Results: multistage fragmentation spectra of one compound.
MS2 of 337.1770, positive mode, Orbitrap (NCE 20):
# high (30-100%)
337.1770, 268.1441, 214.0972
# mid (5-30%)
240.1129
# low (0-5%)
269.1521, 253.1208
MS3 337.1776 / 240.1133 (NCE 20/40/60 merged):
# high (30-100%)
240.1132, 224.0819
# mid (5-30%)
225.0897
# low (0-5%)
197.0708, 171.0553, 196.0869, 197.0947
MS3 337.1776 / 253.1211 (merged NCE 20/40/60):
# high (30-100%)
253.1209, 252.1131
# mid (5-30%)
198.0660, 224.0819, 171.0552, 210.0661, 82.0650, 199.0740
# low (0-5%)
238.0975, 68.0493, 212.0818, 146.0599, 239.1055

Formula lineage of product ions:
C18H21N6O+, minus C4H7N3 gives C14H14N3O+
C18H21N6O+, minus C3H6N3 gives C15H15N3O+
adduct: [M+H]+
formula: C18H20N6O
smiles: c1cc(N2CCC(n3ccnn3)CC2)nnc1-c1ccccc1OC
